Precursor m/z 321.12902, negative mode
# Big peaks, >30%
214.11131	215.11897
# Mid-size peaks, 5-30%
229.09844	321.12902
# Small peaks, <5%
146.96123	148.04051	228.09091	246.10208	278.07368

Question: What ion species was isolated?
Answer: [M-H]-
Question: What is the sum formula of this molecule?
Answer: C16H22N2O3S
Question: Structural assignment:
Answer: CC(C)S(=O)(=O)Nc1ccc2c(c1)CN(C(=O)C1CC1)CC2
Question: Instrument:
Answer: Orbitrap ID-X
Question: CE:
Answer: 45% (normalized)
